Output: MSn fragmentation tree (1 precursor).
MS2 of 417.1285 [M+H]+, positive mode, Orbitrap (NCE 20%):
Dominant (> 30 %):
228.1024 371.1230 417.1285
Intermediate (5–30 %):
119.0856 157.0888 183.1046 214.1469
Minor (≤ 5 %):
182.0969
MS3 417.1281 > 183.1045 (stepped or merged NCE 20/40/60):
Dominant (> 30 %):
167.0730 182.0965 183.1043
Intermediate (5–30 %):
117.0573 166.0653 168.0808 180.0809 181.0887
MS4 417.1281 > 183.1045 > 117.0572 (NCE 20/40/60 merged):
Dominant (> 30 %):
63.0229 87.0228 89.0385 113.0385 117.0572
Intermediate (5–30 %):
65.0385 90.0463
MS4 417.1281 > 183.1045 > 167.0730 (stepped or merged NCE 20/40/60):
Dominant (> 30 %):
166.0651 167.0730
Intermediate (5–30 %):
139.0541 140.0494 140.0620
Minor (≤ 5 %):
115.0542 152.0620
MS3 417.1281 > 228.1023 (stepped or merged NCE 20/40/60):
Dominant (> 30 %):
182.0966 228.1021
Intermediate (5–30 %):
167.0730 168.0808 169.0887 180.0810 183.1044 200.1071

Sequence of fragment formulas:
C21H22FN2O4S+ -(C7H8FNO2S)-> C14H14NO2+
{"formula": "C21H21FN2O4S", "smiles": "CN(C1CCc2c(CC(=O)O)c3ccccc3n2C1)S(=O)(=O)c1ccc(F)cc1"}
